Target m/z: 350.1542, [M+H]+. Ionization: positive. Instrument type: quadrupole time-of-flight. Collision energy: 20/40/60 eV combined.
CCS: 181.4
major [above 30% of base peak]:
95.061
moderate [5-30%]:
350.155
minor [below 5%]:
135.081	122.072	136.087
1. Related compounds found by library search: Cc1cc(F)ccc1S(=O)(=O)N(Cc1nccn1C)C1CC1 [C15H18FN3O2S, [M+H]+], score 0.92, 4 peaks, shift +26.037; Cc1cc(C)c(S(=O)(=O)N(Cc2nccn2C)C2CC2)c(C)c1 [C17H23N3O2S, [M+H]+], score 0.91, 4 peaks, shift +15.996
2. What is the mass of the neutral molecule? 349.1460
3. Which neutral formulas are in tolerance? C17H21ClFN5 (-0.1 ppm), C17H23N3O3S (+2.6 ppm), C19H21F2NO3 (-5.8 ppm), C22H23NOS (-8.9 ppm); 61 CHNOPSFCl formulas within 10 ppm
4. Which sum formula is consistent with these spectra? C17H23N3O3S
5. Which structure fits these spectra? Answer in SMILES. c1c(C)c(OC)cc(C)c1S(=O)(=O)N(Cc1nccn1C)C1CC1
